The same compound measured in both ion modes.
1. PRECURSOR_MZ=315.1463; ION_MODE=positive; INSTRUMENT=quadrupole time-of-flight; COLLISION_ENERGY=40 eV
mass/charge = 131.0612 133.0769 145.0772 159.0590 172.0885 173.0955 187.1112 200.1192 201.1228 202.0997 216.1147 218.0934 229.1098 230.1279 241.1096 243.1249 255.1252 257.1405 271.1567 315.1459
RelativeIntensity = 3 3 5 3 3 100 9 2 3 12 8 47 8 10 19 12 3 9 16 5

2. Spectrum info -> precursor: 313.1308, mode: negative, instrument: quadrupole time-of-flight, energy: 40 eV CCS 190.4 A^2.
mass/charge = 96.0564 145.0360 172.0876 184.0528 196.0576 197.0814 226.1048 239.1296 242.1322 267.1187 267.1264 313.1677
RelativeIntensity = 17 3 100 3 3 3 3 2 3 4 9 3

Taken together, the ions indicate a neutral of 314.1390 from 315.1463 as [M+H]+; 314.1381 from 313.1308 as [M-H]-.
- Chemical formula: C16H18N4O3
- Which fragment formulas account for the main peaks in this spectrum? from the [M-H]- precursor, 267.1264 C15H15N4O-, 172.0876 C10H10N3-, 96.0564 C4H6N3-
- Propose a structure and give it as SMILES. Cc1nc(C)n(-c2ccc(C(=O)N(CC(=O)O)C3CC3)cc2)n1
- Give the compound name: 2-{N-cyclopropyl-1-[4-(3,5-dimethyl-1H-1,2,4-triazol-1-yl)phenyl]formamido}acetic acid
